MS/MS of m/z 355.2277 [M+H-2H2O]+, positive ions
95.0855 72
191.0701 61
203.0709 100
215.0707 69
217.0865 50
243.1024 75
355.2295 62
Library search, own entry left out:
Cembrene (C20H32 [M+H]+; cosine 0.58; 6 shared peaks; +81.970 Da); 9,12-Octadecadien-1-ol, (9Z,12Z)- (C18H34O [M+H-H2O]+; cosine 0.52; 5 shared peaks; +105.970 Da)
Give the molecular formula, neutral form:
C23H34O5
Write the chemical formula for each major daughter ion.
243.1024 C15H15O3+, 215.0707 C13H11O3+, 203.0709 C12H11O3+, 191.0701 C11H11O3+, 95.0855 C7H11+
Connectivity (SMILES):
CCCCCC(O)CCC1C(O)CC2Cc3c(cccc3OCC(=O)O)CC21
Proposed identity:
Treprostinil
Instrument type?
Orbitrap ID-X
Energy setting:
20% (normalized)
